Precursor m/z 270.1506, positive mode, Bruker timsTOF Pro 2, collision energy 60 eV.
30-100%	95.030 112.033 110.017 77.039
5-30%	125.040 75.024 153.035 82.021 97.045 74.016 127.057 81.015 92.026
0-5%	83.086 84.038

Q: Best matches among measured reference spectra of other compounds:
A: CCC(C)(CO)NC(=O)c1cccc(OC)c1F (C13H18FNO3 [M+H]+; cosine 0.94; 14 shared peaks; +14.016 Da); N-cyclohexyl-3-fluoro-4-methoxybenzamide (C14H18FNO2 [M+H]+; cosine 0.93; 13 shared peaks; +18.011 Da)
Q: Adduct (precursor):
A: [M+H]+
Q: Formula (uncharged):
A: C14H20FNO3
Q: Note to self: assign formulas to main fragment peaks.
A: 112.033 C6H5FO+, 110.017 C6H3FO+, 95.030 C6H4F+
Q: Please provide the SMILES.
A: COc1cc(C(=O)NC(C)(C)C(C)(C)O)ccc1F
